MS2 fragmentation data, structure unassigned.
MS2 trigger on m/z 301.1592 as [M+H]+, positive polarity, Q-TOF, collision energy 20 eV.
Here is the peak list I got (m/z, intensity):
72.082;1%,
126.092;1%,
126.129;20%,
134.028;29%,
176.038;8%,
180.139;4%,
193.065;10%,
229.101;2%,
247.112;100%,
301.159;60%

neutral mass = 300.1508
fragments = 247.112 C10H19N2O3S+; 134.028 C4H8NO2S+; 126.129 C8H16N+
formula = C14H24N2O3S
rdbe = 4
groups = amide, sulfonamide
name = N,N-dicyclobutyl-3-(1,1-dioxo-1lambda6,2-thiazolidin-2-yl)propanamide
smiles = O=C(CCN1CCCS1(=O)=O)N(C1CCC1)C1CCC1
